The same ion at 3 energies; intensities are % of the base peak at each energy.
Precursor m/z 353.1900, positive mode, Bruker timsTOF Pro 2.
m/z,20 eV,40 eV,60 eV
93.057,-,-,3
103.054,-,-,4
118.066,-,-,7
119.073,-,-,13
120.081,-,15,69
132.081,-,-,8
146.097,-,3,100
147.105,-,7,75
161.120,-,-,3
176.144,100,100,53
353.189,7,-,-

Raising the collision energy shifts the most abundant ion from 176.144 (C12H18N+) to 146.097 (C10H12N+).
ADDUCT	[M+H]+
FRAGMENTS	176.144 C12H18N+; 147.105 C10H13N+; 146.097 C10H12N+; 120.081 C8H10N+; 119.073 C8H9N+
FORMULA	C18H28N2O3S
NAME	2-{[4-(butan-2-yl)phenyl]amino}-N-(1,1-dioxo-1lambda6-thiolan-3-yl)-N-methylpropanamide
SMILES	C(C)(CC)c1ccc(NC(C)C(=O)N(C)C2CCS(=O)(=O)C2)cc1
